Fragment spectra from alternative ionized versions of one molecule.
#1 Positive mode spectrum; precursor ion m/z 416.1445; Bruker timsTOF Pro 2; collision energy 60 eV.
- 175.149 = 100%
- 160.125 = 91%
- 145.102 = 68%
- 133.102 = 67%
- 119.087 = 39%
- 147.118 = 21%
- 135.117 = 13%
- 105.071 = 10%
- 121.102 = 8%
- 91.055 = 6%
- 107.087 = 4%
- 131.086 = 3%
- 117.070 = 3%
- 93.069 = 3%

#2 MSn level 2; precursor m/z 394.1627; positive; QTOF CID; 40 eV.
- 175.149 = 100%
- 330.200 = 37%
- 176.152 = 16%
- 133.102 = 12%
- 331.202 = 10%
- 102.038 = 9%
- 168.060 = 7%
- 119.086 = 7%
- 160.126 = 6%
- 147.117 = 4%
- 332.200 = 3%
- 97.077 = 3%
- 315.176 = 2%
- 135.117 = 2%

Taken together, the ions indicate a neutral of 393.1553 from 416.1445 as [M+Na]+; 393.1554 from 394.1627 as [M+H]+.
So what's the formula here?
C19H27N3O2S2
Fragment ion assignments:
from the [M+Na]+ precursor, 175.149 C13H19+; 160.125 C12H16+; 147.118 C11H15+; 145.102 C11H13+; 119.087 C9H11+
What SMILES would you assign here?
Cc1cc(C(C)(C)C)cc(C)c1CS(=O)(=O)c1nnc(N2CCCC2)s1
